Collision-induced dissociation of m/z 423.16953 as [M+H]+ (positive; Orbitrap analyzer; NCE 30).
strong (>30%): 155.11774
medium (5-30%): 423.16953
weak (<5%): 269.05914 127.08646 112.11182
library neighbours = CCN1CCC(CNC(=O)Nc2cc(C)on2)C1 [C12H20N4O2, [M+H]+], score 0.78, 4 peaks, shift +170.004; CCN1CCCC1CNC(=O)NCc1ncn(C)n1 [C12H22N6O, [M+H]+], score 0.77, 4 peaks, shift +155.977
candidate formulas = C19H26N4O5S (-0.3 ppm), C11H28ClFN8O4S (-1.0 ppm), C16H28Cl2F4N4 (-1.1 ppm), C14H29F3N4O3S2 (-2.5 ppm), C14H27ClF4N6S (-4.7 ppm); 93 CHNOPSFCl formulas within 5 ppm
formula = C19H26N4O5S
precursor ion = C19H27N4O5S+
name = N-[(1-ETHYLPYRROLIDIN-2-YL)METHYL]-3-[2-(4-METHOXYBENZENESULFONYL)ETHYL]-1,2,4-OXADIAZOLE-5-CARBOXAMIDE
smiles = CCN1CCCC1CNC(=O)c1nc(CCS(=O)(=O)c2ccc(OC)cc2)no1
